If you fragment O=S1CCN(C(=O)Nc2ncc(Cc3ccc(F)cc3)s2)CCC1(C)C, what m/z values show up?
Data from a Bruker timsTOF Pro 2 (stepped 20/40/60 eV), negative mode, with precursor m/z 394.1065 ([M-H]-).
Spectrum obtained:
strong (>30%): 394.107 [C18H21FN3O2S2-] 142.070 [C7H12NS-] 207.040 [C10H8FN2S-]
medium (5-30%): 376.096 [C18H19FN3OS2-] 97.995 [C3H2N2S-] 72.999 [C2H3NS-] 160.081 [C7H14NOS-]
weak (<5%): 180.029 318.108 [C16H17FN3OS-] 210.071 [C9H12N3OS-] 233.062 342.110 [C18H20N3S2-] 173.052
Ion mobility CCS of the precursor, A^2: 200.4
